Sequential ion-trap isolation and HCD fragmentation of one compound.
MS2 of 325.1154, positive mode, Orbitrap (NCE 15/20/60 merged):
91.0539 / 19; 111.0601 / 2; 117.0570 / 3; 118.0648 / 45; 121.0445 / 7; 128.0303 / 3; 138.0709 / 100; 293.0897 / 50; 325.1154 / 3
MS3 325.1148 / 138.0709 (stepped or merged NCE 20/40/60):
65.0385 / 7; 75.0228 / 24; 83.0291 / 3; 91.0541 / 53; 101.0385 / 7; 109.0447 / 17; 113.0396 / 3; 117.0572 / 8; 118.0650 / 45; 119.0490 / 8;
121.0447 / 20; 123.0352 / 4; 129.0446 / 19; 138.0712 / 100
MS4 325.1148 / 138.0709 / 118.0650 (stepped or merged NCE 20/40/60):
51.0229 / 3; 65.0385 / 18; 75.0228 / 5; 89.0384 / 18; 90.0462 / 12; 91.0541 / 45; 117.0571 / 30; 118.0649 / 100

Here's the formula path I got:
C16H16F3N2O2+, minus C8H7F2NO2 gives C8H9FN+, minus FH gives C8H8N+
Question: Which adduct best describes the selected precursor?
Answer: [M+H]+
Question: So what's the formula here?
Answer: C16H15F3N2O2
Question: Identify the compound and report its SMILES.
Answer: COC(CNC(=O)Nc1c(F)cccc1F)c1cccc(F)c1
